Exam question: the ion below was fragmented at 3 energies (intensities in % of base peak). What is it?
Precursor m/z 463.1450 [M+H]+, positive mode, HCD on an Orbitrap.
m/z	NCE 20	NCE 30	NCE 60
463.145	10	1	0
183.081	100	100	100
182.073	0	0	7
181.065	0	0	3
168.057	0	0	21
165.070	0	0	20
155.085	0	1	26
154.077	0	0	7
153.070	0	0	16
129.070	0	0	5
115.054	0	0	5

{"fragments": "183.081 C13H11O+, 168.057 C12H8O+, 165.070 C13H9+, 155.085 C12H11+, 153.070 C12H9+", "formula": "C21H20F6N2O3", "smiles": "O=C(OC(C(F)(F)F)C(F)(F)F)N1CCN(Cc2cccc(Oc3ccccc3)c2)CC1"}
